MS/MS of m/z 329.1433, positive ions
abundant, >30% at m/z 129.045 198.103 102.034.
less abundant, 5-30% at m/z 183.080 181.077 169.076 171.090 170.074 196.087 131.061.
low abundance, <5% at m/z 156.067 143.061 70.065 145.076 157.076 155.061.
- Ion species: [M+H]+
- Mass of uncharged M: 328.1358
- Which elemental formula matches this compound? C17H20N4OS
- Assigned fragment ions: 198.103 C12H12N3+, 196.087 C12H10N3+, 181.077 C12H9N2+, 171.090 C11H11N2+, 169.076 C11H9N2+, 156.067 C10H8N2+, 131.061 C8H7N2+, 129.045 C8H5N2+
- Best-matching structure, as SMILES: O=C(C1CCCN1c1cnc2ccccc2n1)N1CCSCC1
- Instrument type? Bruker timsTOF Pro 2
- Collision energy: 60 eV
- Collision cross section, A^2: 174.2
